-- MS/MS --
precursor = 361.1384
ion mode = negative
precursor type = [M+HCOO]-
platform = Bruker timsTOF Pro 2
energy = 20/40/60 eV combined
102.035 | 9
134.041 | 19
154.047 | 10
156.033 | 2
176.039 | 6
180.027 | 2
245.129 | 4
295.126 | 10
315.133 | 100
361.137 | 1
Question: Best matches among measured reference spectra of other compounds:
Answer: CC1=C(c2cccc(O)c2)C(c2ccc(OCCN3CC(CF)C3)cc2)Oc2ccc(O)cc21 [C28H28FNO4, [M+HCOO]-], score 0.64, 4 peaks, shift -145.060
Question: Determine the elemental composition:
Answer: C15H19F3N2O2
Question: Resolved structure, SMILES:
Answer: CC1(NC(=O)NC(c2ccccc2)C(F)(F)F)CCOCC1
